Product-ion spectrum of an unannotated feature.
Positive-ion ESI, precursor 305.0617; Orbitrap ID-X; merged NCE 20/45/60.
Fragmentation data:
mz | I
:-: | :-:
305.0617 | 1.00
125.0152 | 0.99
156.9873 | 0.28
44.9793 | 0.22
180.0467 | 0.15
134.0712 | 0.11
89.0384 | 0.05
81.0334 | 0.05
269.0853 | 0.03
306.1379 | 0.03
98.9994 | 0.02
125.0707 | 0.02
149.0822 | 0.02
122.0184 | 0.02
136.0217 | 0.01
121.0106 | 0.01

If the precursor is [M+H]+, then M = 305.0617 - 1.0073 = 304.0544 Da.
Against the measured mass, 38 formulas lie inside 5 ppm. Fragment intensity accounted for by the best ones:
C14H13ClN4S -1.7 ppm, 95%
C13H17ClO4S +2.7 ppm, 82%
C12H17O5PS +3.3 ppm, 82%
C10H14FN4O2PS -4.9 ppm, 97%
Tied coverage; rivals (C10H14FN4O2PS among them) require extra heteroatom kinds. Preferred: C14H13ClN4S, -1.7 ppm, RDBE 10.
Key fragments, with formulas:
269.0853 C14H13N4S+, loss of hydrogen chloride (ClH)
180.0467 C7H8N4S+, loss of C7H6Cl
156.9873 C7H6ClS+, loss of C7H8N4
125.0152 C7H6Cl+, loss of C7H8N4S; chlorobenzyl
89.0384 C7H5+, loss of C7H9ClN4S
44.9793 CHS+, loss of C13H13ClN4
Which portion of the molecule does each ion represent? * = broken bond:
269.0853 *c1ccccc1CSc1nnc2nc(C)cc(C)n12
180.0467 *Sc1nnc2nc(C)cc(C)n12
156.9873 *SCc1ccccc1Cl
125.0152 *Cc1ccccc1Cl
So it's Cc1cc(C)n2c(SCc3ccccc3Cl)nnc2n1, which fits C14H13ClN4S.
